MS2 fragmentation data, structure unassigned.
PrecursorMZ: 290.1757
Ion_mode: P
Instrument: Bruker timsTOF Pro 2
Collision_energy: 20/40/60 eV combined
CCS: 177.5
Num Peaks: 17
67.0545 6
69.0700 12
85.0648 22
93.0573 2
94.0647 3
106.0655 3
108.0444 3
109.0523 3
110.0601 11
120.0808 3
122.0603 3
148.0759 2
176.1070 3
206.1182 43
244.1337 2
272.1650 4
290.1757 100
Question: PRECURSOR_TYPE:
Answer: [M+H]+
Question: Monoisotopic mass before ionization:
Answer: 289.1678
Question: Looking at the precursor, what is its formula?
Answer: C17H24NO3+
Question: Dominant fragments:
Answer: 206.1182 C12H16NO2+, 110.0601 C6H8NO+, 85.0648 C5H9O+, 69.0700 C5H9+, 67.0545 C5H7+
Question: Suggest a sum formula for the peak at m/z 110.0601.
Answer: C6H8NO+
Question: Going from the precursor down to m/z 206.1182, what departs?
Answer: C5H8O
Question: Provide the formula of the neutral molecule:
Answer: C17H23NO3
Question: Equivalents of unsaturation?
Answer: 7
Question: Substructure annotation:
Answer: amide, benzene ring
Question: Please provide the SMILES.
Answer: O=C(Nc1ccc(OCC2CCCO2)cc1)C1CCCC1
